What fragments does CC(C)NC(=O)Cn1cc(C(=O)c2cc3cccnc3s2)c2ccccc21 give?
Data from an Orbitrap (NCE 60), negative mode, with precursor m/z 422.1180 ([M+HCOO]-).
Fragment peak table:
| m/z | rel. int. | ion |
|---|---|---|
| 128.049 | 999 |  |
| 44.998 | 359 |  |
| 134.006 | 209 |  |
| 172.039 | 56 |  |
| 263.063 | 33 |  |
